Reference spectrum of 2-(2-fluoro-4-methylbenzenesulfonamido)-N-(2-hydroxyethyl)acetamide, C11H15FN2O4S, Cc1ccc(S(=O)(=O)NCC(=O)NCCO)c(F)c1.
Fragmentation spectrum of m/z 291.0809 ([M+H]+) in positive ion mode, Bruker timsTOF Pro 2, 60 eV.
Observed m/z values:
# Strong (> 30 %)
109.045 [C7H6F+], 83.030
# Medium (5–30 %)
125.040, 97.046 [C6H6F+], 89.039, 77.039
# Weak (≤ 5 %)
137.052, 95.030 [C6H4F+]
CCS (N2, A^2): 164.9
